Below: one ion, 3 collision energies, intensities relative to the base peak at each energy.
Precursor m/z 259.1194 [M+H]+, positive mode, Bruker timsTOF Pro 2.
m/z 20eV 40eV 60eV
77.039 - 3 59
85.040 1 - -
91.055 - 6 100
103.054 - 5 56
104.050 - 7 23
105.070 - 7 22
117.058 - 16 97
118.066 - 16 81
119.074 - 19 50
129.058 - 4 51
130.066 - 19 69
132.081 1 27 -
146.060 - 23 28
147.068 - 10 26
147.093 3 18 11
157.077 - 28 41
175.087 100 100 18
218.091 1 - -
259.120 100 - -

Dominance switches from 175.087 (C10H11N2O+) to 91.055 (C7H7+) across the collision energy range.
- Exercise: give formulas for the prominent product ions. 175.087 C10H11N2O+, 157.077 C10H9N2+, 147.093 C9H11N2+, 146.060 C9H8NO+, 132.081 C9H10N+, 130.066 C9H8N+, 129.058 C9H7N+, 119.074 C8H9N+
- What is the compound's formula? C13H14N4O2
- Report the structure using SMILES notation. n1c(C)noc1CNc1ccc2c(c1)CCNC2=O
- Give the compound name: 6-{[(3-methyl-1,2,4-oxadiazol-5-yl)methyl]amino}-1,2,3,4-tetrahydroisoquinolin-1-one
